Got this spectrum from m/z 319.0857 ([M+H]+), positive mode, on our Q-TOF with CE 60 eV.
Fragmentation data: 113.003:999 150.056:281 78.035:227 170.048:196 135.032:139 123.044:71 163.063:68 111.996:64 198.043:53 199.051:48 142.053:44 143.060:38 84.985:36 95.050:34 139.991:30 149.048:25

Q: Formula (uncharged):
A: C16H15ClN2O3
Q: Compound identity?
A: 4-(3-chloropyridine-4-carbonyl)-6-methoxy-2-methyl-3,4-dihydro-2H-1,4-benzoxazine
Q: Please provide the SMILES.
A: COc1ccc2c(c1)N(C(=O)c1ccncc1Cl)CC(C)O2
